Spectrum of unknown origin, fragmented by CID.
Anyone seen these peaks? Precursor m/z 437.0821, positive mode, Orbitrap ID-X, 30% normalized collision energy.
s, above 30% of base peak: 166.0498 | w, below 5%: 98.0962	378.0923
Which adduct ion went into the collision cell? [M+H]+
What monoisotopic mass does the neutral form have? 436.0746
Annotated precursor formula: C18H22BrN4O4+
Which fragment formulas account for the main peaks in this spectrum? 166.0498 C8H8NO3+
Give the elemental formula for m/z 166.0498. C8H8NO3+
Deduce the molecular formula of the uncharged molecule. C18H21BrN4O4
Hydrogen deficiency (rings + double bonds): 10
SMILES: COc1cc(=O)n(C)cc1C(=O)N1CCC(COc2ncc(Br)cn2)CC1
